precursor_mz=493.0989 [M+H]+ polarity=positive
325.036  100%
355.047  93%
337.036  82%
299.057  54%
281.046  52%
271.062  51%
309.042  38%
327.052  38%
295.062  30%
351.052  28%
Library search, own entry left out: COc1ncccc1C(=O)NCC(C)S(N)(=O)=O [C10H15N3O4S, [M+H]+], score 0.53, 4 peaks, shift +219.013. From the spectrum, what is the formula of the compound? C22H20O13. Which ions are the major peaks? 355.047 C18H11O8+, 337.036 C18H9O7+, 325.036 C17H9O7+. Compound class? Benzenoids / Anthracenes. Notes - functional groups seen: carboxylic acid; ketone; phenol; alcohol; benzene ring. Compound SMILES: Cc1c(C(=O)O)c(O)cc2c1C(=O)c1c(O)c(C3OC(CO)C(O)C(O)C3O)c(O)c(O)c1C2=O. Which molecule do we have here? Carminic acid. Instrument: Orbitrap ID-X. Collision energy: 60% (normalized).
